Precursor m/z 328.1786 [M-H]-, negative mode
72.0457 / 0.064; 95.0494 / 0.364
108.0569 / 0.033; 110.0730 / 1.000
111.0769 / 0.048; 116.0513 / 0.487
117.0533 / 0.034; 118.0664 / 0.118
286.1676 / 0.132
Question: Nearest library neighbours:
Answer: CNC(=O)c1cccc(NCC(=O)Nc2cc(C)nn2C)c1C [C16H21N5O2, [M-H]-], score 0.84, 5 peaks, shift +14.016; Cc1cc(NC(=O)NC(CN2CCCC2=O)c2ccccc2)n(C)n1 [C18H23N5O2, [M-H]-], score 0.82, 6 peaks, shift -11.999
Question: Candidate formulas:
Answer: C17H23N5O2 (+2.1 ppm), C13H28FNO7 (+2.7 ppm), C14H27ClF3N3 (+4.0 ppm), C10H28FN7S2 (+8.2 ppm); 26 CHNOPSFCl formulas within 10 ppm
Question: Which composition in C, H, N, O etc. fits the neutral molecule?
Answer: C17H23N5O2
Question: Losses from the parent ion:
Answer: C2H2O (ketene) to 286.1676
Question: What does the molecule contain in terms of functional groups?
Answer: amide; aniline nitrogen; benzene ring; pyrazole
Question: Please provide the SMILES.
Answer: O=C(C)N(C)Cc1ccccc1NCC(=O)Nc1cc(C)nn1C
Question: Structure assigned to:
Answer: N-{[2-({[(1,3-dimethyl-1H-pyrazol-5-yl)carbamoyl]methyl}amino)phenyl]methyl}-N-methylacetamide
Question: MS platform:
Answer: Bruker timsTOF Pro 2
Question: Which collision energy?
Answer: 40 eV
Question: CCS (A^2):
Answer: 189.1
